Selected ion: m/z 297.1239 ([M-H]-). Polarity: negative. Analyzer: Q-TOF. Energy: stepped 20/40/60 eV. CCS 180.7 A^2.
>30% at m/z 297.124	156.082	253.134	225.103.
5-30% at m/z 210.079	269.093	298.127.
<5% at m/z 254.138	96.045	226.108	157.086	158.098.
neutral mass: 298.1317
fragments: 269.093 C15H13N2O3-; 253.134 C16H17N2O-; 225.103 C14H13N2O-; 210.079 C13H10N2O-; 156.082 C11H10N-
formula: C17H18N2O3
rdbe: 10
name: 1-(2,7-dimethylquinoline-3-amido)cyclobutane-1-carboxylic acid
smiles: Cc1ccc2cc(C(=O)NC3(C(=O)O)CCC3)c(C)nc2c1
